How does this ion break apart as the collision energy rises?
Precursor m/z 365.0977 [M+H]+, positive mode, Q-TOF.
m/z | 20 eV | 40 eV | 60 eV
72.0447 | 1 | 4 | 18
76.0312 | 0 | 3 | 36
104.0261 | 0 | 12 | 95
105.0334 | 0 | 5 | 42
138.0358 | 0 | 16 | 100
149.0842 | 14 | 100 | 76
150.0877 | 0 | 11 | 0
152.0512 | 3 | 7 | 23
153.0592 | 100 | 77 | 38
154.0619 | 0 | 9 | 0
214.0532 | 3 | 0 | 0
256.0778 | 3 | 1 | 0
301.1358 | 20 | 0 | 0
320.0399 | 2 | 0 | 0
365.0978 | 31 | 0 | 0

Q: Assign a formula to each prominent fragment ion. 152.0512 C8H7FNO+, 138.0358 C7H5FNO+, 105.0334 C7H5O+, 104.0261 C7H4O+, 76.0312 C6H4+, 72.0447 C3H6NO+. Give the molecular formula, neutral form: C17H17FN2O4S. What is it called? 3-[(5-fluoro-3,4-dihydro-2H-1,4-benzoxazin-4-yl)sulfonyl]-N,N-dimethylbenzamide. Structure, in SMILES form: c1(C(=O)N(C)C)cccc(S(=O)(=O)N2CCOc3cccc(F)c32)c1.
